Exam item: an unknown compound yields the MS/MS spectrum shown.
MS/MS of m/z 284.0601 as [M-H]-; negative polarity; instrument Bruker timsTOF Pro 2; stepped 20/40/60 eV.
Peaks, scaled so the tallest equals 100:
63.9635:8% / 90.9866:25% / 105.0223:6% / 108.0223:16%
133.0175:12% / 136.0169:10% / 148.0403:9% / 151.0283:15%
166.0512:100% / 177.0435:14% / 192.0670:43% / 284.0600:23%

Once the [M-H]- adduct is accounted for, M = 284.0601 + 1.0073 = 285.0674 Da.
Candidates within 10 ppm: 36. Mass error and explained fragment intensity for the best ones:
C12H15NO5S +1.0 ppm, 100%
C11H13FN3O3P -1.7 ppm, 97%
C7H16ClN5O3S +4.0 ppm, 100%
C10H12FN5O2S -7.7 ppm, 100%
Result: C12H15NO5S (+1.0 ppm, RDBE 6). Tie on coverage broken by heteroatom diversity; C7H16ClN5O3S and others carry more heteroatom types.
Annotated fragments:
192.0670 C10H10NO3-, loss of C2H4O2S
177.0435 C9H7NO3-, loss of C3H7O2S
166.0512 C8H8NO3-, loss of C4H6O2S
151.0283 C7H5NO3-, loss of C5H9O2S
148.0403 C8H6NO2-, loss of C4H8O3S
136.0169 C7H4O3-, loss of C5H10NO2S
133.0175 C7H3NO2-, loss of C5H11O3S
108.0223 C6H4O2-, loss of C6H10NO3S
90.9866 C2H3O2S-, loss of C10H11NO3
Pretty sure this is COc1ccc(C(=O)N2CCS(=O)(=O)CC2)c(O)c1 - formula checks out as C12H15NO5S.
